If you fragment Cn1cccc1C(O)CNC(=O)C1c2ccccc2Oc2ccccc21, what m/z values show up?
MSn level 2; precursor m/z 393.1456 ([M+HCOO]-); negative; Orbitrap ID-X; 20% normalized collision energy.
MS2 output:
strong (>30%): 44.9977 165.0660 181.0651
medium (5-30%): 347.1393
weak (<5%): 41.9981
